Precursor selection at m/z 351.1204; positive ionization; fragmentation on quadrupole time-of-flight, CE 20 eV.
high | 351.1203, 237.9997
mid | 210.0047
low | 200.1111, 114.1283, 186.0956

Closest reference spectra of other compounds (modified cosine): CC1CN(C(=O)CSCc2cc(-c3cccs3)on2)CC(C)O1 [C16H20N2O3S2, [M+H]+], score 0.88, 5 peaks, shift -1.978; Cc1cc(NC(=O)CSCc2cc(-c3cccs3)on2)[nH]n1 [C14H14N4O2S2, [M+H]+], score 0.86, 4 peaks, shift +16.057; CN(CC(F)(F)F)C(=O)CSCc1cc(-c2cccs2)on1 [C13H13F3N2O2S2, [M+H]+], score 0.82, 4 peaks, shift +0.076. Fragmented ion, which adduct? [M+H]+. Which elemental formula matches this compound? C17H22N2O2S2. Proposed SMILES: CC1CCCN(C(=O)CSCc2cc(-c3cccs3)on2)CC1.
